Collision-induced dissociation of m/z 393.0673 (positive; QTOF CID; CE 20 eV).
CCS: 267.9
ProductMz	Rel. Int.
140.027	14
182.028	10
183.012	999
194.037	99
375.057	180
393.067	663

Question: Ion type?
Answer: [M+H]+
Question: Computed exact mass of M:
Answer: 392.0598
Question: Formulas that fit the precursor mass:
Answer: C18H17ClN2O4S (+0.7 ppm), C11H17ClN8O2S2 (-1.1 ppm), C18H11F3N2O5 (-5.1 ppm), C12H6F6N8O (+8.0 ppm), C22H17O3PS (-9.1 ppm); 223 CHNOPSFCl formulas within 10 ppm
Question: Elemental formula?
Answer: C18H17ClN2O4S
Question: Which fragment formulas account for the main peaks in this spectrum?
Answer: 375.057 C18H16ClN2O3S+; 194.037 C10H9ClNO+; 183.012 C8H7O3S+
Question: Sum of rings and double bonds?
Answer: 11
Question: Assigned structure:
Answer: CS(=O)(=O)c1ccccc1C(=O)NC1CCN(c2ccccc2Cl)C1=O
Question: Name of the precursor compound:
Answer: N-[1-(2-chlorophenyl)-2-oxopyrrolidin-3-yl]-2-methanesulfonylbenzamide
